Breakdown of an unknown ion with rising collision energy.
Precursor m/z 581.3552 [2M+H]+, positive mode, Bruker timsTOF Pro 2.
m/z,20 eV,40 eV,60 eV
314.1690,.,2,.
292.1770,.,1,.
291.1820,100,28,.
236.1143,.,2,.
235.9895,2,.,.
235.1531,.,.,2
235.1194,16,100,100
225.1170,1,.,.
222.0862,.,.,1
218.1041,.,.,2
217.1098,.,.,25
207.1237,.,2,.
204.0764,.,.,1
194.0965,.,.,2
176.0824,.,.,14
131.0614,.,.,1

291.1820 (C15H23N4O2+) is most intense at low collision energy but is overtaken by 235.1194 (C11H15N4O2+) at high collision energy.
Major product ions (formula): 291.1820 C15H23N4O2+; 235.1194 C11H15N4O2+; 217.1098 C11H13N4O+; 176.0824 C9H10N3O+
Chemical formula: C15H22N4O2
Annotation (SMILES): CN(C(=O)c1cc(N2CCNC(=O)C2)ccn1)C(C)(C)C
Name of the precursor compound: N-tert-butyl-N-methyl-4-(3-oxopiperazin-1-yl)pyridine-2-carboxamide
